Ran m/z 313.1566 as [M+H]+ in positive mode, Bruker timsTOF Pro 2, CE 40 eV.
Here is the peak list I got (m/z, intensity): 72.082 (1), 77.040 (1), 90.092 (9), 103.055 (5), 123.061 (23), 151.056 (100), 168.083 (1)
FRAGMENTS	151.056 C9H8FO+; 123.061 C8H8F+; 90.092 C4H12NO+
FORMULA	C15H21FN2O4
GROUPS	alcohol, urea, benzene ring, aryl fluoride
SMILES	C(C)(CO)CNC(=O)NCCc1cc(F)cc2c1OCOC2
NAME	1-[2-(6-fluoro-2,4-dihydro-1,3-benzodioxin-8-yl)ethyl]-3-(3-hydroxy-2-methylpropyl)urea
